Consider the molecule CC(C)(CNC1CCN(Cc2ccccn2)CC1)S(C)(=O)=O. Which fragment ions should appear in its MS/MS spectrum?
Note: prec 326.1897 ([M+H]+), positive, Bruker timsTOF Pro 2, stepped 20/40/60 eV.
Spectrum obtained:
68.0500 = 7% C4H6N+ / 82.0657 = 4% C5H8N+ / 83.0732 = 8% C5H9N+ / 92.0502 = 32% C6H6N+ / 94.0646 = 4% C6H8N+ / 117.0581 = 4% C8H7N+ / 121.0768 = 41% C7H9N2+ / 131.0697 = 3% / 132.0804 = 5% C9H10N+ / 133.0778 = 4% / 144.0814 = 7% C10H10N+ / 146.0930 = 7% / 147.0933 = 4% C9H11N2+ / 158.0966 = 3% C11H12N+ / 175.1237 = 72% C11H15N2+ / 326.1901 = 100% C16H28N3O2S+
CCS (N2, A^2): 170.7
